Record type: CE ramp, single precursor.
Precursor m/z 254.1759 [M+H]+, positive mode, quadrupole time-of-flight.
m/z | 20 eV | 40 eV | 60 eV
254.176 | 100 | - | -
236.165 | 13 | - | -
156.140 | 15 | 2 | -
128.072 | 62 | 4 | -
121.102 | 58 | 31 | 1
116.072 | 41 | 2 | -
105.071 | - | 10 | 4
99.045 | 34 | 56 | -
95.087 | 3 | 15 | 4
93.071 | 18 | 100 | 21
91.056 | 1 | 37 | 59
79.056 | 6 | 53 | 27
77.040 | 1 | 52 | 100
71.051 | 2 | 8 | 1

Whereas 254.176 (C14H24NO3+) is the most intense fragment under gentle conditions, 77.040 (C6H5+) prevails under harsh ones.
From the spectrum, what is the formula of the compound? C14H23NO3
Molecular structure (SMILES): O=C(C1CCOC1)N1CCC12CCC(CO)CC2
